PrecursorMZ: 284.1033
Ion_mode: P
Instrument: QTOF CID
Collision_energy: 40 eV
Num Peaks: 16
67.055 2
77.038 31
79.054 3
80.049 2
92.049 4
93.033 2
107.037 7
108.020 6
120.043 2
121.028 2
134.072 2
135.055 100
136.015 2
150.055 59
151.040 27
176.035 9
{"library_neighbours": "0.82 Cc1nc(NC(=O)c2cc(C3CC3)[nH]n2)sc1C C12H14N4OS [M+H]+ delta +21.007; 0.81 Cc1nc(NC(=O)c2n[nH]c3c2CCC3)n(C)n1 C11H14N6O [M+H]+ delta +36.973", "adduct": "[M+H-H2O]+", "formula": "C15H15N3O4", "rdbe": "10", "smiles": "COc1cc(NC(=O)c2cc(C3CC3)[nH]n2)ccc1C(=O)O"}
